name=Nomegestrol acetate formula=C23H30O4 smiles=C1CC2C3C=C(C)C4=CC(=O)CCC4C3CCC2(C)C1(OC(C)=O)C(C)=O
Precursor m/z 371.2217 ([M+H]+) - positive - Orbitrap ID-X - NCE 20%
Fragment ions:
>30%	175.1115 [C12H15O+],311.2000 [C21H27O2+]
5-30%	133.1010 [C10H13+],173.0959 [C12H13O+],209.1322 [C16H17+],211.1477 [C16H19+],235.1478 [C18H19+],251.1426 [C18H19O+],251.1787 [C19H23+],253.1580 [C18H21O+],267.1737 [C19H23O+],268.1816 [C19H24O+],269.1894 [C19H25O+],293.1896 [C21H25O+],371.2205 [C23H31O4+]
<5%	171.0802 [C12H11O+]
